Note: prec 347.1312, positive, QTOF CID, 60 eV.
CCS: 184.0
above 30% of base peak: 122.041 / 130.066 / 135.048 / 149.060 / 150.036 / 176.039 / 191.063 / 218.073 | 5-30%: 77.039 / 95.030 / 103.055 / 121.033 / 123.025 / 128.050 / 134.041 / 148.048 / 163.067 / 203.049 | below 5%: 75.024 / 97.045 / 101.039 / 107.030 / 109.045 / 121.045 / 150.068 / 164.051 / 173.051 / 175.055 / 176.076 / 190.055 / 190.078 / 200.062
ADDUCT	[M+H]+
FORMULA	C20H15FN4O
SMILES	Cn1cnc(-c2ccc(F)cc2)c1NC(=O)c1nccc2ccccc12
NAME	N-[4-(4-fluorophenyl)-1-methyl-1H-imidazol-5-yl]isoquinoline-1-carboxamide
